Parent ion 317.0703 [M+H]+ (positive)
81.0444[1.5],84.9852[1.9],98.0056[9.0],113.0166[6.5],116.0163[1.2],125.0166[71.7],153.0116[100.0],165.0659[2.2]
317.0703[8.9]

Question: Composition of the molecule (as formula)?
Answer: C14H12N4O3S
Question: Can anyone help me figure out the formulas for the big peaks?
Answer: 153.0116 C6H5N2OS+, 125.0166 C5H5N2S+, 113.0166 C4H5N2S+
Question: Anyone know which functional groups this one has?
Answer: amide, thioether, benzene ring, pyrimidine
Question: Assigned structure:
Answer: O=C(CSc1ncccn1)NN=Cc1ccc2c(c1)OCO2
Question: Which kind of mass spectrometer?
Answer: Orbitrap ID-X
Question: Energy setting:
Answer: NCE 15/20/30/60 merged
